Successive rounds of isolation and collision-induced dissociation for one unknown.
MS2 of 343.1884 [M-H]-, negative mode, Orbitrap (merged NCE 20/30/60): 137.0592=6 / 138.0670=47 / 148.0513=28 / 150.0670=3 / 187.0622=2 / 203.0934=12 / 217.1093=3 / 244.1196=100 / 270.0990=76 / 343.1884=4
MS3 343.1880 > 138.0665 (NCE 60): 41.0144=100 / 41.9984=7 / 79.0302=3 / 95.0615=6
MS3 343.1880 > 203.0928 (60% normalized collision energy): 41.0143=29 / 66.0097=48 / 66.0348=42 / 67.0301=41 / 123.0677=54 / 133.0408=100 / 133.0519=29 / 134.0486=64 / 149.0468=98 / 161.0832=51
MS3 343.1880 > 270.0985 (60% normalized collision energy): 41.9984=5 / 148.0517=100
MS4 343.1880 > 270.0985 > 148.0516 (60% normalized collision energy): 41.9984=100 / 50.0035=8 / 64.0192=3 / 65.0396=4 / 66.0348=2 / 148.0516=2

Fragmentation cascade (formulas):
C17H23N6O2- -(C7H12N2O)-> C10H11N4O-
C17H23N6O2- -(C4H11N)-> C13H12N5O2- -(C6H6N2O)-> C7H6N3O-
{"formula": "C17H24N6O2", "smiles": "Cc1nc(-n2nc(C3CC3)cc2NC(=O)NC(C)(C)C)[nH]c(=O)c1C"}
